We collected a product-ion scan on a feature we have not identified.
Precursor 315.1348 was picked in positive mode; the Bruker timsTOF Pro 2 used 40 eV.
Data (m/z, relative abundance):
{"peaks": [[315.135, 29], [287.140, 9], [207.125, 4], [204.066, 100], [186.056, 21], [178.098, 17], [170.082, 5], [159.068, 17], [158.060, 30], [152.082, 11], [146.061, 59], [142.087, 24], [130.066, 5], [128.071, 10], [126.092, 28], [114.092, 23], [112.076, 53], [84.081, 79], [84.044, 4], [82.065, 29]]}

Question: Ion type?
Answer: [M+H]+
Question: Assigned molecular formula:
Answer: C17H18N2O4
Question: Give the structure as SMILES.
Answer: O=C(O)C1CCCCN1C(=O)Cn1ccc(=O)c2ccccc21
